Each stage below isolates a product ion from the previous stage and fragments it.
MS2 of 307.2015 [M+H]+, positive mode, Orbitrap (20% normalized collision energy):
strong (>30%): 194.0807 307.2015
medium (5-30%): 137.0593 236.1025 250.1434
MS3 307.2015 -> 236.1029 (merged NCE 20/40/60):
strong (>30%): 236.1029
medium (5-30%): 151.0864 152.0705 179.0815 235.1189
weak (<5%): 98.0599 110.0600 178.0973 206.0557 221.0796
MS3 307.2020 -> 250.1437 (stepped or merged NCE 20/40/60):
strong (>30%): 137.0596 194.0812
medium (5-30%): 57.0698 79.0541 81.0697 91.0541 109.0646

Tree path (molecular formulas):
C17H27N2O3+ -(C3H7N)-> C14H20NO3+
FORMULA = C17H26N2O3
SMILES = N(C(=O)COc1c(CNC2CC2)cccc1OC)C(C)(C)C
